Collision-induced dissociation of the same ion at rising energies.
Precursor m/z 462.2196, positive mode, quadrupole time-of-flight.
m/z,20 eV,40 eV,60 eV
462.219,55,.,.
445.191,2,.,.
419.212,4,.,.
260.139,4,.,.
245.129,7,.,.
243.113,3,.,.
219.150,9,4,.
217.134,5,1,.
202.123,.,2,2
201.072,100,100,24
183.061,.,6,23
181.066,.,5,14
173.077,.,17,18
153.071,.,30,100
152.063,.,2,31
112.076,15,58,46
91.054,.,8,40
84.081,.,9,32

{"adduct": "[M+H]+", "fragments": "201.072 C13H10FO+; 183.061 C13H8F+; 173.077 C12H10F+; 112.076 C6H10NO+; 91.054 C7H7+; 84.081 C5H10N+", "formula": "C27H28FN3O3", "smiles": "O=C(NCc1ccccc1)C1CCN(C(=O)NCc2ccccc2Oc2ccc(F)cc2)CC1"}
